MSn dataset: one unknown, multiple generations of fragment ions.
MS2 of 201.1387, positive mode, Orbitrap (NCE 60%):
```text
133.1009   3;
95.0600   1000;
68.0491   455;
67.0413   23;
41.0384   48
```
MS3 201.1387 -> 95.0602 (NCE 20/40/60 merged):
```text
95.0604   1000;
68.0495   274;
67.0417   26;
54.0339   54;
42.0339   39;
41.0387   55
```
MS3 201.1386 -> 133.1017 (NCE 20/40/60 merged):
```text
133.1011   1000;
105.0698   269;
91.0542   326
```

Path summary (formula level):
C13H17N2+ -(C8H10)-> C5H7N2+
C13H17N2+ -(C3H4N2)-> C10H13+
1. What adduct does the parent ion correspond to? [M+H]+
2. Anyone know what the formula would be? C13H16N2
3. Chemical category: Benzenoids > Benzene and substituted derivatives > Xylenes
4. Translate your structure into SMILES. Cc1cccc(C(C)c2cnc[nH]2)c1C
5. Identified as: 4-[(1S)-1-(2,3-dimethylphenyl)ethyl]-1H-imidazole
